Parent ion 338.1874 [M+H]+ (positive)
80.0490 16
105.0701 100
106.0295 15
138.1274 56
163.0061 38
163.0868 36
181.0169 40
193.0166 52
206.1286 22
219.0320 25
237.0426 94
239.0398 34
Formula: C20H23N3O2
Fragments: 206.1286 C11H16N3O+; 163.0868 C9H11N2O+; 106.0295 C6H4NO+; 105.0701 C8H9+; 80.0490 C5H6N+
Smiles: CC(C(=O)N1CCCN(C(=O)c2ccncc2)CC1)c1ccccc1
Instrument: Bruker timsTOF Pro 2
Collision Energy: 40 eV
Ccs: 179.7
